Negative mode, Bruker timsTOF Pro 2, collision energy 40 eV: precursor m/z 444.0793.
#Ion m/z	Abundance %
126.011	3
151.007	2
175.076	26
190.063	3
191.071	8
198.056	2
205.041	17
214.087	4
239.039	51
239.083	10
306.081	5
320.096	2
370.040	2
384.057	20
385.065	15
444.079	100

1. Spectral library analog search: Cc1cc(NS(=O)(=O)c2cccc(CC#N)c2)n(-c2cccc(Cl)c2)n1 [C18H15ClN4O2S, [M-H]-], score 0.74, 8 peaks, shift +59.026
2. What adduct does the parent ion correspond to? [M-H]-
3. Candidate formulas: C21H20ClN3O4S (+0.6 ppm), C25H14F3N3S (+1.2 ppm), C11H26ClFN3O8PS (+3.4 ppm), C15H22Cl2F5NO4 (+4.4 ppm); 309 CHNOPSFCl formulas within 10 ppm
4. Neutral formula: C21H20ClN3O4S
5. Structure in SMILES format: COC(=O)C1(c2ccc(S(=O)(=O)Nc3cc(C)nn3-c3ccc(Cl)cc3)cc2)CC1
